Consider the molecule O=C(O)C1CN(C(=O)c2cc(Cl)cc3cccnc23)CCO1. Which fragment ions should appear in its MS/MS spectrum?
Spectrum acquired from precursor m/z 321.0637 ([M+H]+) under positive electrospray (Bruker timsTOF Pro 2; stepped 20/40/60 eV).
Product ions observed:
# faint (below 5%)
126.0344
# moderate (5-30%)
127.0425 208.0173
# intense (above 30% of base peak)
162.0115 190.0065 321.0643
